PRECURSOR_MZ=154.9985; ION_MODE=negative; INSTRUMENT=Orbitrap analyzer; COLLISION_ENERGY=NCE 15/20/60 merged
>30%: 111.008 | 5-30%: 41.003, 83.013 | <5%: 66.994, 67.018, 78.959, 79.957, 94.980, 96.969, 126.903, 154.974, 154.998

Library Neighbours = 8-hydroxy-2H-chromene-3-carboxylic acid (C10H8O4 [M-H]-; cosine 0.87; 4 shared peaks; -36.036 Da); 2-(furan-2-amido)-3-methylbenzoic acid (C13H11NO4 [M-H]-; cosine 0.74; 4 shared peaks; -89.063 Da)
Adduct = [M-H]-
Candidate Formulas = C6H4O5 (-0.6 ppm), C4H6F2O2S (+0.8 ppm)
Formula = C6H4O5
Neutral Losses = CO2 (carbon dioxide) to 111.008
Class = Furans / Furoic acid and derivatives
Smiles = c1cc(C(=O)O)oc1C(=O)O
Name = 2,5-Furandicarboxylic acid
